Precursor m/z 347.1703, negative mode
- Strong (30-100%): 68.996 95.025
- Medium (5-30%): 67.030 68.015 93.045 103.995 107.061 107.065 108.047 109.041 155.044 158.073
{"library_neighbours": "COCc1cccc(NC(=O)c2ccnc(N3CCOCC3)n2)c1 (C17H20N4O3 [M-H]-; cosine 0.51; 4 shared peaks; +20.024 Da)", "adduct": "[M-H]-", "candidate_formulas": "C15H23F3N4O2 (+0.8 ppm), C13H22F6N4 (+7.8 ppm), C12H27F3N4O2S (-8.9 ppm); 42 CHNOPSFCl formulas within 10 ppm", "formula": "C15H23F3N4O2", "fragments": "155.044 C4H6F3N2O-, 109.041 C5H5N2O-, 107.061 C6H7N2-, 103.995 C3F2NO-, 93.045 C5H5N2-, 68.996 CF3-, 68.015 C3H2NO-, 67.030 C3H3N2-", "groups": "amide; alcohol; tertiary amine; pyrrolidine; pyrazole; trifluoromethyl", "smiles": "C(C(=O)NCC(F)(F)F)N1CC(CO)C(c2cnn(C(C)C)c2)C1", "instrument": "Bruker timsTOF Pro 2", "collision_energy": "60 eV", "ccs": "181.9"}
